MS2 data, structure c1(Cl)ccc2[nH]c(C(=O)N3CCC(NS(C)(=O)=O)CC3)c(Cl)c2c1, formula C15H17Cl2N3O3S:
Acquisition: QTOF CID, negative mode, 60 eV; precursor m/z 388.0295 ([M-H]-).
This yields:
{"peak_mz": [93.9965,183.9721,78.9732,209.9872,310.0526,196.9794,63.9613],
 "int": [100,82,65,34,18,16,9],
 "assignment": ["CH4NO2S-","C8H4Cl2N-","HNO2S-","","C14H14Cl2N3O-","","O2S-"]}
CCS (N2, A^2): 184.2
